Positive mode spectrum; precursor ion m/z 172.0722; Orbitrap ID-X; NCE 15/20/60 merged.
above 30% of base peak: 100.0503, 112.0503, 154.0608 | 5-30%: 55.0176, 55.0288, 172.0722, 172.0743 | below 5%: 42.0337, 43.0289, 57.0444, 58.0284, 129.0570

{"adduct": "[M+H]+", "neutral_losses": "H2O (water) to 154.0608; C2H4O2 (acetic acid) to 112.0503", "formula": "C6H9N3O3", "smiles": "Cn1cnn(CCC(=O)O)c1=O"}
